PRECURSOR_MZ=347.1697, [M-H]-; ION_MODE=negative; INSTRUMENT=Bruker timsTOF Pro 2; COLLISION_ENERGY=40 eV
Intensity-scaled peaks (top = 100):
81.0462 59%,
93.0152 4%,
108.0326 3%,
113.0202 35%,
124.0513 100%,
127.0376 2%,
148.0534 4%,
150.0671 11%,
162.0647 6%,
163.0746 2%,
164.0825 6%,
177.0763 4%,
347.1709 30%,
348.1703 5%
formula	C18H22F2N4O
smiles	Cc1nc(C(=O)NC2CCN(C(C)C)C2c2ccc(F)c(F)c2)c[nH]1
